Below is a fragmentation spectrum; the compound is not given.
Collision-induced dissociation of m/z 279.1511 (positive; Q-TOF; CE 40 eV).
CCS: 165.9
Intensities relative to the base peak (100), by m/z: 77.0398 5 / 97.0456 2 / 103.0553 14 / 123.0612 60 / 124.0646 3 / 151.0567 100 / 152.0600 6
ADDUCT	[M+H]+
FORMULA	C15H19FN2O2
SMILES	Cc1cc(C(=O)N2CC(C)C(C(N)=O)C2)cc(C)c1F
